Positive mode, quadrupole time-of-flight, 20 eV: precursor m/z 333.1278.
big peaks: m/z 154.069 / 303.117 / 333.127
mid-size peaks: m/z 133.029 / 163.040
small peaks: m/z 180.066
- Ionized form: [M+H]+
- What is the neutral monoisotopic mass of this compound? 332.1195
- Which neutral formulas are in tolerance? C11H26Cl2N4OS (+0.3 ppm), C16H25ClO3S (-2.3 ppm), C17H20N2O3S (+3.2 ppm), C16H22ClFO4 (+4.4 ppm), C11H23Cl2FN4O2 (+7.0 ppm); 74 CHNOPSFCl formulas within 10 ppm
- Based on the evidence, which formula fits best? C17H20N2O3S
- Top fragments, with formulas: 303.117 C16H19N2O2S+; 163.040 C9H7O3+; 154.069 C8H12NS+
- Neutral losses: CH2O (formaldehyde) to 303.117
- functional_groups: amide, benzene ring, thiazole
- Resolved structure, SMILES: CCc1nc(CCNC(=O)c2ccc3c(c2)COCO3)sc1C
- What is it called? N-[2-(4-ethyl-5-methyl-1,3-thiazol-2-yl)ethyl]-2,4-dihydro-1,3-benzodioxine-6-carboxamide
